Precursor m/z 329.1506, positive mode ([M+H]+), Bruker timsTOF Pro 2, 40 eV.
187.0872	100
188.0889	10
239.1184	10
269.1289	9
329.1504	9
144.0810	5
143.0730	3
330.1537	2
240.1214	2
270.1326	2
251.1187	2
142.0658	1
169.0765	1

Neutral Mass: 328.1423
Formula: C18H20N2O4
Precursor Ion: C18H21N2O4+
Fragments: 269.1289 C16H17N2O2+, 239.1184 C15H15N2O+, 187.0872 C11H11N2O+
Smiles: c1(C(=O)NC2(CC(=O)O)CCOCC2)ccc2nc(C)ccc2c1
